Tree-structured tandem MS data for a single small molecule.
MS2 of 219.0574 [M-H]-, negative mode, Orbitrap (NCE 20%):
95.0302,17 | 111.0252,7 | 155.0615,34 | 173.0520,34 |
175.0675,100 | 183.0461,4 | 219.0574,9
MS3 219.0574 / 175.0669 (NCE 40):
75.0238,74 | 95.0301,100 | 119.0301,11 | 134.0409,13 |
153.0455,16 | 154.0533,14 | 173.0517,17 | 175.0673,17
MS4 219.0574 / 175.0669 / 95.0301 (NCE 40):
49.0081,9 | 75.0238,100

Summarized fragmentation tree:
C11H8FN2O2-, minus CO2 gives C10H8FN2-, minus C4H4N2 gives C6H4F-
Suggest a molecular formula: C11H9FN2O2
SMILES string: Cn1cncc1-c1cc(F)ccc1C(=O)O
